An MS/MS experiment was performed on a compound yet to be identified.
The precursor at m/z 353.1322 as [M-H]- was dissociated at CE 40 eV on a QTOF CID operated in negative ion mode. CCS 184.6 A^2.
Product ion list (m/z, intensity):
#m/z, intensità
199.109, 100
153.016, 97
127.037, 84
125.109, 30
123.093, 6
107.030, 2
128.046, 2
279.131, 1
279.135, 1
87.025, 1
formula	C17H20F2N2O4
rdbe	8
smiles	O=C(Cc1ccc(F)c(F)c1)N1CCN(C2(C(=O)O)CCOC2)CC1
